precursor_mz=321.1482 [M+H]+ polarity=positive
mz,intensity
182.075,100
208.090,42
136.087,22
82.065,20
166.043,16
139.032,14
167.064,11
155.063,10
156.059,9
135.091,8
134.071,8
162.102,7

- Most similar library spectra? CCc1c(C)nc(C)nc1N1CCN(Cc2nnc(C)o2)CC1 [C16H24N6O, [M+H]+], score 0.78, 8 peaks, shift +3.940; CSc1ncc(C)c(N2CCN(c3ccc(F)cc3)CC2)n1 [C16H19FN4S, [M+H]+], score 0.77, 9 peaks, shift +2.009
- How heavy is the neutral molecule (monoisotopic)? 320.1419
- Provide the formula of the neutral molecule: C14H20N6OS
- Annotate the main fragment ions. 208.090 C10H14N3S+, 182.075 C8H12N3S+, 166.043 C7H8N3S+, 136.087 C7H10N3+, 82.065 C5H8N+
- Any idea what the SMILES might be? CSc1ncc(C)c(N2CCN(Cc3noc(C)n3)CC2)n1
- Instrument: Orbitrap ID-X
- Which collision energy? 60% (normalized)
